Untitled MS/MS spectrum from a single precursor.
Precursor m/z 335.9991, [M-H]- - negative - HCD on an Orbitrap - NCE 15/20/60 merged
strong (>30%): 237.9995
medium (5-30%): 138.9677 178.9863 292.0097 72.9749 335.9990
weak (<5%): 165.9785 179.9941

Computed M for [M-H]-: 335.9991 + 1.0073 = 337.0064
Exam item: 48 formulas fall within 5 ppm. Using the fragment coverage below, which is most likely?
C7H14ClFN3O5PS -0.2 ppm, 92%
C9H12ClN5O3S2 -1.9 ppm, 95%
C12H10F3NO3S2 +2.8 ppm, 95%
C14H11NO5S2 -4.4 ppm, 100%
The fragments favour C14H11NO5S2 (-4.4 ppm; RDBE 10).
Fragment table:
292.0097 C13H10NO3S2-, loss of carbon dioxide (CO2)
237.9995 C10H8NO2S2-, loss of C4H2O3
Suggested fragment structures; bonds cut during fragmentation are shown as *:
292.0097 *C=CC(=O)Nc1cc(-c2cccs2)sc1C(=O)OC
237.9995 *Nc1cc(-c2cccs2)sc1C(=O)OC
The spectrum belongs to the C14H11NO5S2 compound COC(=O)c1sc(-c2cccs2)cc1NC(=O)C=CC(=O)O.
